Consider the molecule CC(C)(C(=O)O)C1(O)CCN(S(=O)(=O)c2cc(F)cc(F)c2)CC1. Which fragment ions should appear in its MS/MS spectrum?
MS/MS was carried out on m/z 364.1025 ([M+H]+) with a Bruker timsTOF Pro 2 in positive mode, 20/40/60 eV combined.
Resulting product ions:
big peaks, > 30 %: 300.087 [C14H16F2NO2S+]
mid-size peaks, 5–30 %: 80.050 [C5H6N+]	82.065 [C5H8N+]	107.074	108.082	113.020 [C6H3F2+]	122.097	176.982 [C6H3F2O2S+]	302.082
small peaks, ≤ 5 %: 79.055 [C6H7+]	81.070 [C6H9+]	94.066	95.086 [C7H11+]	105.071	106.067
CCS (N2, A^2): 176.7
